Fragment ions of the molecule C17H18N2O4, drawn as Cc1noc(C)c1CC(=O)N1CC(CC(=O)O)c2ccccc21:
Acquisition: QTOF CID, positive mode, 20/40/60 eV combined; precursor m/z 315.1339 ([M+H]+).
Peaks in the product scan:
Mass,Height
68.0498,16.0
91.0544,11.9
110.0604,46.4
118.0657,100.0
130.0657,45.4
158.0606,27.1
178.0871,47.0
315.1344,70.5
CCS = 173.3
